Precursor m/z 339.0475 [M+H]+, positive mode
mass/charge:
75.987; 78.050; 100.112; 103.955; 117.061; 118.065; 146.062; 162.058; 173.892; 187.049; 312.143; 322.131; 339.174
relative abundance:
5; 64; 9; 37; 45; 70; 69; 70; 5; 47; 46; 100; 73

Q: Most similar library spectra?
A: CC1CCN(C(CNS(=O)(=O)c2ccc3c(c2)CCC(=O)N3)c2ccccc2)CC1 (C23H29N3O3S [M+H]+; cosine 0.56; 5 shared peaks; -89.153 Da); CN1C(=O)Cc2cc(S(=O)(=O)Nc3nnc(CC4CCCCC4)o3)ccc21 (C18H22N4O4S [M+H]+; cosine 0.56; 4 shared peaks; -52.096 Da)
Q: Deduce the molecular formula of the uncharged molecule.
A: C14H14N2O4S2
Q: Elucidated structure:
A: c1(S(C)(=O)=O)ccc2c(c1)N(C(=O)c1scnc1C)CCO2
Q: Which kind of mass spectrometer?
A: Bruker timsTOF Pro 2
Q: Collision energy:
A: stepped 20/40/60 eV
Q: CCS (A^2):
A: 245.2
